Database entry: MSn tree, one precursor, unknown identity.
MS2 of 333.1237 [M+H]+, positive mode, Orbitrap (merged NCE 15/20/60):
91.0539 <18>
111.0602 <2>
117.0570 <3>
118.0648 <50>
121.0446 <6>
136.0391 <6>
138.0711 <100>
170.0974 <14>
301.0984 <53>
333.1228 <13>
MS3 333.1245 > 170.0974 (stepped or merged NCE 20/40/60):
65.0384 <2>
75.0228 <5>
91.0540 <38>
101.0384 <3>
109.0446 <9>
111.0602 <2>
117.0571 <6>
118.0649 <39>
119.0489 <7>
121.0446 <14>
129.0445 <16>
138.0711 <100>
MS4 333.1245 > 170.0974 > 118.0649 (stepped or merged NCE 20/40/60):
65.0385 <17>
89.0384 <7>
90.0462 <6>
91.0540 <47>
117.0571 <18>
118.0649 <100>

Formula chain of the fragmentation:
C17H18FN2O4+ -(C8H5NO3)-> C9H13FNO+ -(CH5FO)-> C8H8N+
- Composition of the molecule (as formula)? C17H17FN2O4
- Tentative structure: COC(CNC(=O)Nc1ccc2c(c1)OCO2)c1cccc(F)c1
